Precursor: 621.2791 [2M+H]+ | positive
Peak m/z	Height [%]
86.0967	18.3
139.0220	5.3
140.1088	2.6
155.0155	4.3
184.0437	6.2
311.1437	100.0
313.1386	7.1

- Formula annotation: C15H22N2O3S
- Looking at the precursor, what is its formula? C30H45N4O6S2+
- Main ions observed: 184.0437 C8H10NO2S+, 155.0155 C7H7O2S+, 139.0220 C7H7OS+, 86.0967 C5H12N+
- Which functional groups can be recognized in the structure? amide, sulfonamide, benzene ring, piperidine
- Resolved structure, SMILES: Cc1ccc(S(=O)(=O)NCCC(=O)N2CCCCC2)cc1
- Which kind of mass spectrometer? Bruker timsTOF Pro 2
- Which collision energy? stepped 20/40/60 eV
- CCS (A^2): 247.2
